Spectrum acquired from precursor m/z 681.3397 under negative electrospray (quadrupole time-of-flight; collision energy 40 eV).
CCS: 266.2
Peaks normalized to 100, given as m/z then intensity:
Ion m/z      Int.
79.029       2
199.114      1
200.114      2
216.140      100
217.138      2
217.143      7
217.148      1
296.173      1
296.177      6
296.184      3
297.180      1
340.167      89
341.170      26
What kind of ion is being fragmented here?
[2M-H]-
Provide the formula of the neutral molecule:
C19H23N3O3
How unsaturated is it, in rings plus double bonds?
10
Best-matching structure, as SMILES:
C(C(=O)Nc1ccn(CC(=O)O)n1)C1CCC(c2ccccc2)CC1
